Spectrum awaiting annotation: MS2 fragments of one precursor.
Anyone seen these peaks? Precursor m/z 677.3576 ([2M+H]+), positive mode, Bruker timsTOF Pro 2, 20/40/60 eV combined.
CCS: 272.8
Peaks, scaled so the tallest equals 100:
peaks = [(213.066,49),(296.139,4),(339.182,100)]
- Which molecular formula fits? C19H22N4O2
- Report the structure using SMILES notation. O=C(c1cccc(-c2noc(C3CC3)n2)c1)N1CCN(C2CC2)CC1
